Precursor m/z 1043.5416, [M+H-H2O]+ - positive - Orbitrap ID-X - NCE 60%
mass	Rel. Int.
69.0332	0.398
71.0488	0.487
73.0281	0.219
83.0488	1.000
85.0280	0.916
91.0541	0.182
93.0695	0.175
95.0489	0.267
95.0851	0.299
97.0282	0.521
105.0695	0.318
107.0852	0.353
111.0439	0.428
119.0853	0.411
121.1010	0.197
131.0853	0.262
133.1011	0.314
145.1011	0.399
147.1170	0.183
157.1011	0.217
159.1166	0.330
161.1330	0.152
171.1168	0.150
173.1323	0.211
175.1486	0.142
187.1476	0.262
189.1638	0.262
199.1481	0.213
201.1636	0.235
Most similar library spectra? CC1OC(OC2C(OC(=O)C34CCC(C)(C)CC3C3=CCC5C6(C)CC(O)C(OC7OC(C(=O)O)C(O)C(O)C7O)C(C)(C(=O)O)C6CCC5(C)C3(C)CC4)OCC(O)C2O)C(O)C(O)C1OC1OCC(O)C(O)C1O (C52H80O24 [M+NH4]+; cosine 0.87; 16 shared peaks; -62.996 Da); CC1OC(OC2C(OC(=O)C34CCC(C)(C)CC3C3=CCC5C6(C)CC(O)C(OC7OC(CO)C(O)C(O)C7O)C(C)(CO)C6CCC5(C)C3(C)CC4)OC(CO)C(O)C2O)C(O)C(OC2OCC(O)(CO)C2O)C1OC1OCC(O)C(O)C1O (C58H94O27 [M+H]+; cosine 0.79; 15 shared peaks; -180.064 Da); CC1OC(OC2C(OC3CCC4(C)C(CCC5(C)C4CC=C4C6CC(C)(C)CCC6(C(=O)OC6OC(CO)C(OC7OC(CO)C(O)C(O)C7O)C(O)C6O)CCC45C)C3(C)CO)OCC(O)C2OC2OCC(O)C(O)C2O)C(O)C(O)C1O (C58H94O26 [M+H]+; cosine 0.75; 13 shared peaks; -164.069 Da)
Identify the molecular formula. C52H84O22
Anyone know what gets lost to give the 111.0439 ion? C46H76O19
Chemical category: Lipids and lipid-like molecules > Prenol lipids > Triterpenoids
Structure, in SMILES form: CC1OC(OC2C(O)COC(OC3C(C)OC(OC4C(OC(=O)C56CCC(C)(C)CC5C5=CCC7C8(C)CC(O)C(O)C(C)(CO)C8C(O)CC7(C)C5(C)CC6)OCC(O)C4O)C(O)C3O)C2O)C(O)C(O)C1O
